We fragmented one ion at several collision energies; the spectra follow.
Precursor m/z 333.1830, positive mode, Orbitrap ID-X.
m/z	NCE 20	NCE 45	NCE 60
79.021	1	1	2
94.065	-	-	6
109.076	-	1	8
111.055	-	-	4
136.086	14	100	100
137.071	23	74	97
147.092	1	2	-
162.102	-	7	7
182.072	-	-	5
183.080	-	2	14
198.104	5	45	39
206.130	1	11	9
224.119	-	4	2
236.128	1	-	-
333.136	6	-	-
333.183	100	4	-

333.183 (C16H22FN6O+) rules the low-energy spectrum, and 136.086 (C7H10N3+) rules the high-energy one.
1. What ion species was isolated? [M+H]+
2. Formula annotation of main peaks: 198.104 C9H13FN3O+; 137.071 C7H9N2O+; 136.086 C7H10N3+
3. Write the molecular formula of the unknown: C16H21FN6O
4. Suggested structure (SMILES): Cc1ccnc(N2CCN(c3nc(C(C)C)c(F)c(=O)[nH]3)CC2)n1
